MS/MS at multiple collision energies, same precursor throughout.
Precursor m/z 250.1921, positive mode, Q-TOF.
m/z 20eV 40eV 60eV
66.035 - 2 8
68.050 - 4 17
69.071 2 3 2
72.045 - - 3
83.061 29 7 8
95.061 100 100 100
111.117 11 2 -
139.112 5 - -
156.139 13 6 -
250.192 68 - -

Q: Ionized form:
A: [M+H]+
Q: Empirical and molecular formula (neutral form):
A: C14H23N3O
Q: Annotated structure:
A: CCCC1CCCC1C(=O)NCc1c[nH]nc1C
